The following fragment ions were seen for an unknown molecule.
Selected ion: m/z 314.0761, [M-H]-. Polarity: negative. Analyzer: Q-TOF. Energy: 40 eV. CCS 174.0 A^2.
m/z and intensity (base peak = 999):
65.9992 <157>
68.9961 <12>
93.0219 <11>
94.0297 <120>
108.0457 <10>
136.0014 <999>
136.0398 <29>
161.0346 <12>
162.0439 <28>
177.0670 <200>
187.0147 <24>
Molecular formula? C13H12F3N3O3. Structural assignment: c1ncc(O)cc1C(=O)NC(C)(C)c1cc(C(F)(F)F)on1.
